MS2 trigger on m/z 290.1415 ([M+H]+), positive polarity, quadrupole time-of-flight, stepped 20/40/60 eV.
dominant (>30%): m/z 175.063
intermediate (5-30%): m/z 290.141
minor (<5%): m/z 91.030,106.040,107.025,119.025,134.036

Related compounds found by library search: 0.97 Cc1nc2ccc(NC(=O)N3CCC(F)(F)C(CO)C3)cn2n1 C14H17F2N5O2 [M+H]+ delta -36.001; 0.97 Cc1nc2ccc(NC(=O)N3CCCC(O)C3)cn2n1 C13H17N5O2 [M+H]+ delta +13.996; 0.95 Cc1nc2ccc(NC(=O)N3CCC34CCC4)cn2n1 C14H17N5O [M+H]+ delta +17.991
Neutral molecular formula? C14H16FN5O
What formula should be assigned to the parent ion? C14H17FN5O+
Q: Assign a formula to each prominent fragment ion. 175.063 C8H7N4O+, 107.025 C5H3N2O+
Neutral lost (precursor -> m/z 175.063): C6H10FN
Tentative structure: Cc1nc2ccc(NC(=O)N3CC(F)(C4CC4)C3)cn2n1
